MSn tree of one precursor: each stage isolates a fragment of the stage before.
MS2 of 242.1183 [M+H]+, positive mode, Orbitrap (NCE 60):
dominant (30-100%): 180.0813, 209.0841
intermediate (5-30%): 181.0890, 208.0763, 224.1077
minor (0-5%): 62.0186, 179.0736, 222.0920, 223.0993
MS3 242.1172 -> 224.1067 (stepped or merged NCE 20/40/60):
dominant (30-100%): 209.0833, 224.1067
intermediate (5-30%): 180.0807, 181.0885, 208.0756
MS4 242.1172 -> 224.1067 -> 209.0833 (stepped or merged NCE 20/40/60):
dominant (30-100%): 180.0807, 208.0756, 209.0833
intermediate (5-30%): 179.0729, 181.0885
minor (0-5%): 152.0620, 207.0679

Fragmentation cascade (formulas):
C15H16NO2+ -(H2O)-> C15H14NO+ -(CH3)-> C14H11NO+
Formula	C15H15NO2
Smiles	Cc1cccc(Nc2ccccc2C(=O)O)c1C
Name	mefenamic acid
